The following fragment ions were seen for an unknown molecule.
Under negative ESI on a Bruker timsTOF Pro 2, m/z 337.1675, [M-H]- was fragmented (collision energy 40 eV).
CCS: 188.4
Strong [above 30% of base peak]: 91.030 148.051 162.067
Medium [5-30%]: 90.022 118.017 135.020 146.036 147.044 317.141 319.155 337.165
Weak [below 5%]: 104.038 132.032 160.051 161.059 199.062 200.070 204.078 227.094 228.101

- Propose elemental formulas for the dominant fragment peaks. 162.067 C8H8N3O-; 148.051 C7H6N3O-; 91.030 C5H3N2-
- Elemental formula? C19H22N4O2
- Substructures: amide, alcohol, tertiary amine, nitrile, benzene ring, pyrrolidine
- Resolved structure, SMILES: CN(CC1(O)CCN(Cc2ccccc2)C1)C(=O)c1cc(C#N)c[nH]1
